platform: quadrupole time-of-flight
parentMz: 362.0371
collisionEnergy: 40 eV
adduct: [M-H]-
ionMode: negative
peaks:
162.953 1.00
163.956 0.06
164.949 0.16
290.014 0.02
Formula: C15H16Cl2FNO4
Fragments: 162.953 C6H2Cl2F-
Groups: carboxylic acid, amide, benzene ring, aryl fluoride, aryl chloride
Smiles: O=C(O)CCN(C(=O)c1cc(F)c(Cl)cc1Cl)C1CCOCC1
